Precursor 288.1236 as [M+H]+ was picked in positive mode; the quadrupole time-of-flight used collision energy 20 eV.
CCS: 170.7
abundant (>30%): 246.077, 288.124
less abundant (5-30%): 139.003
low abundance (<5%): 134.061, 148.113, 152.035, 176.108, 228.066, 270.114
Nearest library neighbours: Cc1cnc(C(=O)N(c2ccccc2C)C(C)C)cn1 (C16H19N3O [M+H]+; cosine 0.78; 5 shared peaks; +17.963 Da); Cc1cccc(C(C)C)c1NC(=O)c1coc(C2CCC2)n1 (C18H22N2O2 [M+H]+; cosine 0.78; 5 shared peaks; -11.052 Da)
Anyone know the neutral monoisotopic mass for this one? 287.1158
What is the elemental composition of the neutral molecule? C16H17NO4
Product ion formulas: 246.077 C13H12NO4+, 176.108 C11H14NO+, 139.003 C6H3O4+
Structure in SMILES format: CC(C)c1ccc(N(C)C(=O)c2ccc(C(=O)O)o2)cc1
